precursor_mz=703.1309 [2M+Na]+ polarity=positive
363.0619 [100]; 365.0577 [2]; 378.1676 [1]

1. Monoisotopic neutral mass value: 340.0715
2. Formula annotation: C15H17FN2O2S2
3. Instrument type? Bruker timsTOF Pro 2
4. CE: 20 eV
5. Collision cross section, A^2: 250.5
